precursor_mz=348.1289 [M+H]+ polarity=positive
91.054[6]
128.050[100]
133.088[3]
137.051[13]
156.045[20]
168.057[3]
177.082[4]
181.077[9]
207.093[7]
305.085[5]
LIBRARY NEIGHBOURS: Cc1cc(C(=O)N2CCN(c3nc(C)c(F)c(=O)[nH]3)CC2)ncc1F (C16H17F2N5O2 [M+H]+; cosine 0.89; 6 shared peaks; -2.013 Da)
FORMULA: C19H17N5S
SMILES: c1(-c2nc3nc(C)c(C)c(Sc4ccccc4N)n3n2)ccccc1
NAME: 2-({5,6-DIMETHYL-2-PHENYL-[1,2,4]TRIAZOLO[1,5-A]PYRIMIDIN-7-YL}SULFANYL)ANILINE
INSTRUMENT: Orbitrap ID-X
COLLISION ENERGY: 60% (normalized)
